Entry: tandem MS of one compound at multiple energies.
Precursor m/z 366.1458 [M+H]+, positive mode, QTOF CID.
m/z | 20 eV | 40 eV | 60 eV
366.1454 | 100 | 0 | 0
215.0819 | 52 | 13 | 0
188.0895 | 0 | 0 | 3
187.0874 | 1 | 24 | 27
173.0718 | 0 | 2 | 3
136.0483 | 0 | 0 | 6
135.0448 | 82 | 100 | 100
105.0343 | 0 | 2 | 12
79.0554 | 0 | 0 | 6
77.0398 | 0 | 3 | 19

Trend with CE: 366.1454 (C20H20N3O4+) dominant early, 135.0448 (C8H7O2+) dominant late.
Question: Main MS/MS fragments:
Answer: 215.0819 C12H11N2O2+, 187.0874 C11H11N2O+, 135.0448 C8H7O2+, 105.0343 C7H5O+, 77.0398 C6H5+
Question: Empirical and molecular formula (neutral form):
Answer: C20H19N3O4
Question: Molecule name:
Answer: N-[(1,3-dioxaindan-5-yl)methyl]-4-(4-oxo-3,4-dihydroquinazolin-2-yl)butanamide
Question: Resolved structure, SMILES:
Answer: O=C(CCCc1nc2ccccc2c(=O)[nH]1)NCc1ccc2c(c1)OCO2
